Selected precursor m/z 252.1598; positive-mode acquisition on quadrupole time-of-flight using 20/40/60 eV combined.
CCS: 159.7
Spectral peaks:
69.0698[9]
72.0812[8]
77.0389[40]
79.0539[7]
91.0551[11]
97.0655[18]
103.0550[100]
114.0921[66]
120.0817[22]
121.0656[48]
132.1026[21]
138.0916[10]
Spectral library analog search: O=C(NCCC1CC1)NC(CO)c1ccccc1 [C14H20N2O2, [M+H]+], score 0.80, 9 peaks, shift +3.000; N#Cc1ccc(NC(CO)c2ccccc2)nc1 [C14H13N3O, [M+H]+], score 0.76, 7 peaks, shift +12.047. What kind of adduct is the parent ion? [M+H]+. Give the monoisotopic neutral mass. 251.1521. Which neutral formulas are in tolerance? C7H21N7OS (-1.2 ppm), C14H21NO3 (+1.5 ppm), C12H23F2NS (+2.4 ppm), C8H22N5O2P (+5.6 ppm), C7H18FN7O2 (+7.7 ppm); 8 CHNOPSFCl formulas within 10 ppm. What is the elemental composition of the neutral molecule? C14H21NO3. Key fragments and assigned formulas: 132.1026 C6H14NO2+, 121.0656 C8H9O+, 120.0817 C8H10N+, 114.0921 C6H12NO+, 103.0550 C8H7+, 97.0655 C6H9O+, 91.0551 C7H7+, 77.0389 C6H5+. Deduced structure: CC(C)C(O)CC(=O)NC(CO)c1ccccc1.
